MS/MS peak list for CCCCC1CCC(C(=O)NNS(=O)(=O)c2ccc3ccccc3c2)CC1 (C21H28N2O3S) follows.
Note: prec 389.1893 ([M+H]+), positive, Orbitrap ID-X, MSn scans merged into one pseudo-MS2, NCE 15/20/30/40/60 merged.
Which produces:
**weak (below 5%)** 41.0386 [C3H5+]	82.0284 [C4H4NO+]	86.0960 [C5H12N+]	91.0541 [C7H7+]	117.0573	175.0213 [C10H7OS+]	177.1274
**medium (5-30%)** 57.0697 [C4H9+]	69.0696 [C5H9+]	81.0695 [C6H9+]	97.1008 [C7H13+]	131.0853 [C10H11+]	167.1429 [C11H19O+]
**strong (above 30% of base peak)** 55.0541 [C4H7+]	83.0852 [C6H11+]	139.1479 [C10H19+]
